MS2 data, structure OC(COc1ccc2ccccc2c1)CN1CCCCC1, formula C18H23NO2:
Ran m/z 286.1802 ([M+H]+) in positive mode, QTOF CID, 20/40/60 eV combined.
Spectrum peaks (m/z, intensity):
84.0809 / 142
98.0966 / 528
124.1124 / 124
126.1279 / 55
127.0543 / 83
129.0700 / 50
142.1230 / 189
286.1808 / 999
